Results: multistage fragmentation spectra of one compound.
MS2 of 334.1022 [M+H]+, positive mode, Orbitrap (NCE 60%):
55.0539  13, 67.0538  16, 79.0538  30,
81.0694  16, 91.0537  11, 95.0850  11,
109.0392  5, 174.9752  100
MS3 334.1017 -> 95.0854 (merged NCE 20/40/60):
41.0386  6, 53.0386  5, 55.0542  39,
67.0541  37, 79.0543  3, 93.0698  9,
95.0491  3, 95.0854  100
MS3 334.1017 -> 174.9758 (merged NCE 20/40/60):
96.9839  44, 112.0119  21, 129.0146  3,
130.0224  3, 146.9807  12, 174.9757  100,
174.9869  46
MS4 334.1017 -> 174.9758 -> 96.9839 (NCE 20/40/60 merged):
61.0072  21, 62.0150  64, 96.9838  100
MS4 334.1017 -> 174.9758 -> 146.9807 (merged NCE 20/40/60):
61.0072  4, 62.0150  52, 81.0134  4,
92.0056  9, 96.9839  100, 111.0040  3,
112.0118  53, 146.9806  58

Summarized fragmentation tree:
C15H19ClF2NO3+ -(C8H8ClF2NO3)-> C7H11+
C15H19ClF2NO3+ -(C8H17NO2)-> C7H2ClF2O+ -(CO)-> C6H2ClF2+
formula: C15H18ClF2NO3
smiles: O=C(NC(CCO)C1CCOCC1)c1cc(F)c(F)cc1Cl
